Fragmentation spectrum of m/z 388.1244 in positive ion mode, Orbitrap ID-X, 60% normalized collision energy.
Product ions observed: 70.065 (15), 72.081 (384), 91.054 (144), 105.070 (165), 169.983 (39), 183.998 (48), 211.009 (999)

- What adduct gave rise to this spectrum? [M+H]+
- State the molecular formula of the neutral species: C20H22ClN3OS
- What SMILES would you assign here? CN(C)CCN(C(=O)CCc1ccccc1)c1nc2c(Cl)cccc2s1
